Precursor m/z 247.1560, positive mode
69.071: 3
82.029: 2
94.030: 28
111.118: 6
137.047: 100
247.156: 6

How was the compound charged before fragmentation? [M+H]+. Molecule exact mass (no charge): 246.1481. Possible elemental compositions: C10H19FN4O2 (-2.0 ppm), C13H18N4O (+2.7 ppm), C12H23ClN2O (-4.7 ppm), C8H18F4N4 (+8.0 ppm); 7 CHNOPSFCl formulas within 10 ppm. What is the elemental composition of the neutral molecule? C13H18N4O. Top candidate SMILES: c1coc(-c2nnn(CC3CCCCCC3)n2)c1. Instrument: Bruker timsTOF Pro 2. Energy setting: stepped 20/40/60 eV. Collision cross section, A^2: 159.8.
